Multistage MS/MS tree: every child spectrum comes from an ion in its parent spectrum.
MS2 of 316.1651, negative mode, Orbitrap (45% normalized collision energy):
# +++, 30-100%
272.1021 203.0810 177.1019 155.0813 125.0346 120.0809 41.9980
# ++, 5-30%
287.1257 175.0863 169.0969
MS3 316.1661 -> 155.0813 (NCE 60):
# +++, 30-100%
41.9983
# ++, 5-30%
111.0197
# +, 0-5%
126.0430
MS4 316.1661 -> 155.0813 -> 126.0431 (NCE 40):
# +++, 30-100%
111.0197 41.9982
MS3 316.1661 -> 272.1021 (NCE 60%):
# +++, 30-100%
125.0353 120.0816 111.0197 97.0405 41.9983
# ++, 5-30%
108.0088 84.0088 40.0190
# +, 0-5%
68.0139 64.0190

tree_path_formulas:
C17H22N3O3- -(C3H8)-> C14H14N3O3-
adduct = [M-H]-
formula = C17H23N3O3
smiles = CCC1(CC)NC(=O)N(CC(=O)Nc2cc(C)cc(C)c2)C1=O
name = 2-(4,4-diethyl-2,5-dioxoimidazolidin-1-yl)-N-(3,5-dimethylphenyl)acetamide
